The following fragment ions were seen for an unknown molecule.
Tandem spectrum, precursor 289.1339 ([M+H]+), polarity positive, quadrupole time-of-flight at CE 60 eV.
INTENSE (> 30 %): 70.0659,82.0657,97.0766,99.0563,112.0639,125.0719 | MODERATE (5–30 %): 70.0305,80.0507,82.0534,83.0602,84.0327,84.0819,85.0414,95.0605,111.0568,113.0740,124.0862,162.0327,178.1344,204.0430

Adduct [M+H]+ -> M = 289.1339 - 1.0073 = 288.1266 Da
Mass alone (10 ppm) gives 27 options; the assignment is C11H20N4O3S, error +3.5 ppm, RDBE 4.
Diagnostic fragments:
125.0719 C6H9N2O+, loss of C5H12N2O2S
112.0639 C5H8N2O+, loss of C6H13N2O2S
99.0563 C4H7N2O+, loss of C7H14N2O2S
97.0766 C5H9N2+, loss of C6H12N2O3S
84.0819 C5H10N+, loss of C6H11N3O3S
82.0657 C5H8N+, loss of C6H13N3O3S
80.0507 C5H6N+, loss of C6H15N3O3S
70.0659 C4H8N+, loss of C7H13N3O3S; pyrrolinium (proline/pyrrolidine immonium)
70.0305 C3H4NO+, loss of C8H17N3O2S
Taken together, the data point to CC1CCCN1S(=O)(=O)N1CC(N2CCNC2=O)C1 (C11H20N4O3S).
